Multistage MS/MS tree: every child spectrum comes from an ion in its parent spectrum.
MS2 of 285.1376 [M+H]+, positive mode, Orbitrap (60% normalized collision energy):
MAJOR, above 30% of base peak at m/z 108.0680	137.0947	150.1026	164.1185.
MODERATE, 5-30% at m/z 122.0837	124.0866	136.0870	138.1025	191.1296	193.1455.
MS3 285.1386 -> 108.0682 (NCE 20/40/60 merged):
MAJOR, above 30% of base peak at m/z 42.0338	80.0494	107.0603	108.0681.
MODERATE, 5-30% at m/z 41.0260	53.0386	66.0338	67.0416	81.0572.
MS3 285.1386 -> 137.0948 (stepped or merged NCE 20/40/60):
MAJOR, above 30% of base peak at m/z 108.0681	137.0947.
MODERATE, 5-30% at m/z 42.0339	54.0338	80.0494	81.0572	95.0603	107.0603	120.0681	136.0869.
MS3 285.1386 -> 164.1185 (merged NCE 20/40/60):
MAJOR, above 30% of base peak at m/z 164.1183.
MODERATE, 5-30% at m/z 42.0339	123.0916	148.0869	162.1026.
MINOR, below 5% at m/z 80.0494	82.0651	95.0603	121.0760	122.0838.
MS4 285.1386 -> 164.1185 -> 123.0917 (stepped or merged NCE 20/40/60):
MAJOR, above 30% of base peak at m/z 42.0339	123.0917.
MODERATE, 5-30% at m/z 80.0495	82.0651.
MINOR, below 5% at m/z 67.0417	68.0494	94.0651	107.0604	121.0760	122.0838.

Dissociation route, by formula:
C12H21N4O2S+ -(C6H13N2O2S)-> C6H8N2+
C12H21N4O2S+ -(C5H10NO2S)-> C7H11N3+
C12H21N4O2S+ -(C3H7NO2S)-> C9H14N3+ -(C2H3N)-> C7H11N2+
Q: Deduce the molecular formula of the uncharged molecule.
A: C12H20N4O2S
Q: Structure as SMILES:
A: CCS(=O)(=O)N1CCN(c2cc(C)nc(C)n2)CC1
